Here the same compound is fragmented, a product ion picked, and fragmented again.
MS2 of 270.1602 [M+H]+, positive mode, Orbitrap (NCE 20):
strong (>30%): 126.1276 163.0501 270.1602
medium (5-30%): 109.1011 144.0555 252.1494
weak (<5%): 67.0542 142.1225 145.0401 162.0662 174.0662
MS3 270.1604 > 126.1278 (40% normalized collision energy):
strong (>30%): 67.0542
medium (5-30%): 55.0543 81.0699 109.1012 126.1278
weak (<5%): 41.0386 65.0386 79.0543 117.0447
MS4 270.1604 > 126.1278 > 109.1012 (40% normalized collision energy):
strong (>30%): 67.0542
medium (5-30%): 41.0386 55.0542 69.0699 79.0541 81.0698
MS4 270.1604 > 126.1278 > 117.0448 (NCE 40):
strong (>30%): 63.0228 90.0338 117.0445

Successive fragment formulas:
C16H20N3O+ -(C8H4N2O)-> C8H16N+ -(H3N)-> C8H13+
What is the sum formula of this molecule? C16H19N3O
Which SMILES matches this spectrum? O=C(c1c[nH]c2cccnc12)N1CCCC1C1CCC1
